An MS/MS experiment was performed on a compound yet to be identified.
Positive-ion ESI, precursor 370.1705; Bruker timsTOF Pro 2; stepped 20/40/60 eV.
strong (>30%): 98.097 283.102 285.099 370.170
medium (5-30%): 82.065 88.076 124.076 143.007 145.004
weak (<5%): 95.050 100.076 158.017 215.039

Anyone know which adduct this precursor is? [M+H]+
Molecular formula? C18H25ClFN3O2
Candidate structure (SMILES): CC1(N2CCOCC2)CCN(C(=O)NCc2ccc(Cl)cc2F)CC1
